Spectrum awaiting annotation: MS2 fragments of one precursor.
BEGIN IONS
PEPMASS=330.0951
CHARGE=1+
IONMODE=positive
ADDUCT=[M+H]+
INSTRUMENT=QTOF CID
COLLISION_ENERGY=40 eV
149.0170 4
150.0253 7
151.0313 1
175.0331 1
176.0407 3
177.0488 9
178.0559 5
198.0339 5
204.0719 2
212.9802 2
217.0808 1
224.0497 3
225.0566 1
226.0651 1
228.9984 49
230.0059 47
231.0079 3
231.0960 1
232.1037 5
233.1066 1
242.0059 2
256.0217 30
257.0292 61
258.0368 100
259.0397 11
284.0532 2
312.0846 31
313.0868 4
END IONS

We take [M+H]+, so the intact neutral weighs 330.0951 - 1.0073 = 329.0878 Da.
Candidates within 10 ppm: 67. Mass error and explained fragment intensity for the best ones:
C13H19N3O3S2 +3.2 ppm, 95%
C10H15ClF3N5O2 +3.6 ppm, 95%
C8H11F4N7O3 +5.7 ppm, 94%
Tie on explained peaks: C13H19N3O3S2 vs C10H15ClF3N5O2. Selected C13H19N3O3S2 at +3.2 ppm, RDBE 6.
Annotated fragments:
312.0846 C13H18N3O2S2+, loss of water (H2O)
258.0368 C9H12N3O2S2+, loss of C4H8O
256.0217 C9H10N3O2S2+, loss of C4H10O
230.0059 C7H8N3O2S2+, loss of C6H12O
198.0339 C7H8N3O2S+, loss of C6H12OS
178.0559 C9H10N2S+, loss of C4H10NO3S
177.0488 C9H9N2S+, loss of C4H11NO3S
176.0407 C9H8N2S+, loss of C4H12NO3S
Possible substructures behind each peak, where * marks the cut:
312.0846 *C(C)(C)CSc1nc2cc(S(N)(=O)=O)ccc2n1CC
258.0368 *Sc1nc2cc(S(N)(=O)=O)ccc2n1CC
256.0217 *Sc1nc2cc(S(N)(=O)=O)ccc2n1CC
230.0059 *Sc1nc2cc(S(N)(=O)=O)ccc2n1*
Solution: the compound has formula C13H19N3O3S2 and SMILES CCn1c(SCC(C)(C)O)nc2cc(S(N)(=O)=O)ccc21.
